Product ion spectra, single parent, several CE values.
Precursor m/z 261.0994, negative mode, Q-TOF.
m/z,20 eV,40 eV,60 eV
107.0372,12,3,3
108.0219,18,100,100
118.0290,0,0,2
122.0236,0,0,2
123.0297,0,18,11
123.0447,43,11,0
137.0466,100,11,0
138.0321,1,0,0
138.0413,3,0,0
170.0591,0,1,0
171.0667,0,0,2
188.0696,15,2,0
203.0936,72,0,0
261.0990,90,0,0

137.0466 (C5H5N4O-) rules the low-energy spectrum, and 108.0219 (C4H2N3O-) rules the high-energy one.
- Precursor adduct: [M-H]-
- Formula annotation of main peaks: 203.0936 C10H11N4O-; 137.0466 C5H5N4O-; 123.0447 C7H7O2-; 123.0297 C4H3N4O-; 108.0219 C4H2N3O-; 107.0372 C4H3N4-
- What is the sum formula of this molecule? C12H14N4O3
- Identify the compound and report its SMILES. COc1ccccc1OCC(=O)Nc1n[nH]c(C)n1
- What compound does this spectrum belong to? 2-(2-methoxyphenoxy)-N-(5-methyl-1H-1,2,4-triazol-3-yl)acetamide
